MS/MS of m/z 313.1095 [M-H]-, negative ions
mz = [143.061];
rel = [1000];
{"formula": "C19H14N4O", "fragments": "143.061 C9H7N2-", "rdbe": "15", "class": "Quinolines and derivatives", "name": "1,3-Di-6-quinolylurea", "smiles": "O=C(Nc1ccc2ncccc2c1)Nc1ccc2ncccc2c1", "instrument": "Orbitrap ID-X", "collision_energy": "NCE 20%"}
